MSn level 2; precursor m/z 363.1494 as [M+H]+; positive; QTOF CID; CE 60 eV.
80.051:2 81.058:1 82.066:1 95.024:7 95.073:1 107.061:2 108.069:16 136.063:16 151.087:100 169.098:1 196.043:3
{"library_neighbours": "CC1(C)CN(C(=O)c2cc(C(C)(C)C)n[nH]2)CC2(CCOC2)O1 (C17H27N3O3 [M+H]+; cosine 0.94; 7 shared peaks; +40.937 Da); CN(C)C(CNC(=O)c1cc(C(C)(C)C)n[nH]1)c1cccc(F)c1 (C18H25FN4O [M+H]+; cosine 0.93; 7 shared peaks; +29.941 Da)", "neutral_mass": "362.1413", "candidate_formulas": "C17H22N4O3S (+2.4 ppm), C10H19FN10O2S (+6.6 ppm), C10H23FN4O9 (-7.7 ppm), C14H23F5N2OS (-8.3 ppm), C14H24ClFN6S (-9.5 ppm); 93 CHNOPSFCl formulas within 10 ppm", "formula": "C17H22N4O3S", "fragments": "151.087 C8H11N2O+, 136.063 C7H8N2O+, 108.069 C6H8N2+", "smiles": "CC(C)(C)c1cc(C(=O)N2CCC(c3ncc(C(=O)O)s3)CC2)[nH]n1"}
